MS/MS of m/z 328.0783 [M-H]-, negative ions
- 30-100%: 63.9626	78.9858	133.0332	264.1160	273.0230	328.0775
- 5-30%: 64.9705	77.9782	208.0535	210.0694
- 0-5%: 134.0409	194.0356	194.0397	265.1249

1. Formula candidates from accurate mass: C10H17F2N3O5S (-0.4 ppm), C15H20ClNO3S (+1.0 ppm), C11H20ClNO8 (-6.6 ppm); 72 CHNOPSFCl formulas within 10 ppm
2. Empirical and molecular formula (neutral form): C15H20ClNO3S
3. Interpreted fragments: 273.0230 C11H12ClNO3S-, 208.0535 C11H11ClNO-, 133.0332 C5H9O2S-, 78.9858 CH3O2S-, 63.9626 O2S-
4. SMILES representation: C(CC)(NC(=O)CS(=O)(=O)CC=CC)c1ccc(Cl)cc1
5. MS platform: Bruker timsTOF Pro 2
6. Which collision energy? 20 eV
7. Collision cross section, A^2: 178.1
